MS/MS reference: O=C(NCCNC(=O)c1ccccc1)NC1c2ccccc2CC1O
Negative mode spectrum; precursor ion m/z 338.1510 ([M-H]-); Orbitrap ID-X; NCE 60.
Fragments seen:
major (30-100%) | 163.0879 [C9H11N2O-]; 41.9981 [CNO-]
moderate (5-30%) | 148.0768 [C9H10NO-]; 130.0662 [C9H8N-]; 85.0404 [C3H5N2O-]; 44.0138 [CH2NO-]
minor (0-5%) | 146.0611 [C9H8NO-]
